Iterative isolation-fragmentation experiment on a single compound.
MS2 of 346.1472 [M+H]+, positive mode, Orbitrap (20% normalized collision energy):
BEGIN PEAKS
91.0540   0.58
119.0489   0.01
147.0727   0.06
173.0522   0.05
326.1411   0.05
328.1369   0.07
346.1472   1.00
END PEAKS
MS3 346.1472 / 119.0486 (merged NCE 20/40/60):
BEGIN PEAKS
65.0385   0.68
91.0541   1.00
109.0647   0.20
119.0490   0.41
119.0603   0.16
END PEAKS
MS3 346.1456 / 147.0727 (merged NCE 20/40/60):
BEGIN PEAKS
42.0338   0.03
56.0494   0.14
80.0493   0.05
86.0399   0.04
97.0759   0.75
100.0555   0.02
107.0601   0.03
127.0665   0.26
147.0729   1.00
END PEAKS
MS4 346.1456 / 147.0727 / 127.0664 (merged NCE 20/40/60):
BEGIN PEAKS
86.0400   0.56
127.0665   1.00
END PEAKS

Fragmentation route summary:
C17H18F2N5O+, minus C11H9N3O gives C6H9F2N2+, minus FH gives C6H8FN2+
So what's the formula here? C17H17F2N5O. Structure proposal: Cc1nn(C(F)F)c(C)c1C(=O)Nc1ccn(Cc2ccccc2)n1.
